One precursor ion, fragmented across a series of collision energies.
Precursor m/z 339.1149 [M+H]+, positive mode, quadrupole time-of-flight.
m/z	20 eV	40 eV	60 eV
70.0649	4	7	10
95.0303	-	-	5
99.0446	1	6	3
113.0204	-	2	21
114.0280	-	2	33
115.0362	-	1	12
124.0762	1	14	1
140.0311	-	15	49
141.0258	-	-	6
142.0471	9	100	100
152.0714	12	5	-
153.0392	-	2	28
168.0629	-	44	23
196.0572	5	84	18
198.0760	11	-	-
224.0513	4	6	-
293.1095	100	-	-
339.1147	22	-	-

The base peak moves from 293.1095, C15H15F2N2O2+, at the lowest energy to 142.0471, C7H6F2N+, at the highest.
FRAGMENTS: 293.1095 C15H15F2N2O2+; 198.0760 C9H12NO4+; 196.0572 C10H8F2NO+; 168.0629 C9H8F2N+; 153.0392 C8H5F2N+; 142.0471 C7H6F2N+; 140.0311 C7H4F2N+; 124.0762 C7H10NO+
FORMULA: C16H16F2N2O4
SMILES: O=C(NC1(C(=O)O)CCC1)C1CC(=O)N(c2cc(F)cc(F)c2)C1
